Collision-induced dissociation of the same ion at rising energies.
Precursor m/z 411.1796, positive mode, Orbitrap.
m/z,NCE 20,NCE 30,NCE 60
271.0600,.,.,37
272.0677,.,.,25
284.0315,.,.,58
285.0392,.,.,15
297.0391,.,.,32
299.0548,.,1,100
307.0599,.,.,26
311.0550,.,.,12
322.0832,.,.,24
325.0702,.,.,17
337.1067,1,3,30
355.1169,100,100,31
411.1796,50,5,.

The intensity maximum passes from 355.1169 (C20H19O6+) at low energy to 299.0548 (C16H11O6+) at high energy.
Q: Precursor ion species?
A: [M+H]+
Q: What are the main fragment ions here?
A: 355.1169 C20H19O6+; 337.1067 C20H17O5+; 325.0702 C18H13O6+; 322.0832 C19H14O5+; 311.0550 C17H11O6+; 307.0599 C18H11O5+; 299.0548 C16H11O6+; 297.0391 C16H9O6+
Q: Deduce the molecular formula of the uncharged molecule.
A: C24H26O6
Q: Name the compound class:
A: Organoheterocyclic compounds > Benzopyrans
Q: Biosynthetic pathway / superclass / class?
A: Shikimates and Phenylpropanoids / Xanthones / Plant xanthones
Q: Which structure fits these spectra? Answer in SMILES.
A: COc1c(O)cc2oc3cc(O)c4c(c3c(=O)c2c1CC=C(C)C)OC(C)(C)CC4
Q: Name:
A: 1-Isomangostin
